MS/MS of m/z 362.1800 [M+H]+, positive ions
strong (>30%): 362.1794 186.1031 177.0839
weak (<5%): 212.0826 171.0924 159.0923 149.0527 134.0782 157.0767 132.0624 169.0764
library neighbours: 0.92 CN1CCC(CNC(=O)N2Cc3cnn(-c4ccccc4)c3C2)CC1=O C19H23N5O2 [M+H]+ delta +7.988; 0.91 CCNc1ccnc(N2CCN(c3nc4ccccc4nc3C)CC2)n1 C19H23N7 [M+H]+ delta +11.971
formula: C18H21F2N5O
fragments: 212.0826 C12H10N3O+, 186.1031 C11H12N3+, 177.0839 C7H11F2N2O+
smiles: O=C(NC1CCN(CC(F)F)C1)N1Cc2cnn(-c3ccccc3)c2C1
name: N-[1-(2,2-difluoroethyl)pyrrolidin-3-yl]-1-phenyl-1H,4H,5H,6H-pyrrolo[3,4-c]pyrazole-5-carboxamide
instrument: Bruker timsTOF Pro 2
collision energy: 20 eV
ccs: 190.4
